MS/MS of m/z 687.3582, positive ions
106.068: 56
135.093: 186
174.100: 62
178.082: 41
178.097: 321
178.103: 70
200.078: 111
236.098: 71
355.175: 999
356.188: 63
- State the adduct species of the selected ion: [2M+Na]+
- Molecular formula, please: C17H24N4O3
- Which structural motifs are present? amide, pyridine
- Canonical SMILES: CN(C)c1cccnc1CNC(=O)c1cc(COC(C)(C)C)on1
- Instrument: Bruker timsTOF Pro 2
- Which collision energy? 60 eV
- CCS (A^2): 280.6
